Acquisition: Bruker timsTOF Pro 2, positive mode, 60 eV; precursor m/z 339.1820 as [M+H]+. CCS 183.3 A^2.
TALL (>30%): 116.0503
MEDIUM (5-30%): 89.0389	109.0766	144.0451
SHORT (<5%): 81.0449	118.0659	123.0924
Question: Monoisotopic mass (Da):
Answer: 338.1743
Question: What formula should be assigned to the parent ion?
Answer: C19H23N4O2+
Question: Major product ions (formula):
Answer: 144.0451 C9H6NO+, 116.0503 C8H6N+, 109.0766 C6H9N2+, 81.0449 C4H5N2+
Question: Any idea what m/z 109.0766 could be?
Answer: C6H9N2+
Question: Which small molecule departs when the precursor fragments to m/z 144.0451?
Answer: C10H17N3O
Question: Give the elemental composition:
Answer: C19H22N4O2
Question: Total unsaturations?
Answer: 11
Question: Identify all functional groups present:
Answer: amide; benzene ring; indole; pyrazole
Question: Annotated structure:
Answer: c1(C(=O)NC2CCCOC2c2cnn(CC)c2)cccc2[nH]ccc12
Question: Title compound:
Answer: N-[(2R,3S)-2-(1-ethyl-1H-pyrazol-4-yl)oxan-3-yl]-1H-indole-4-carboxamide
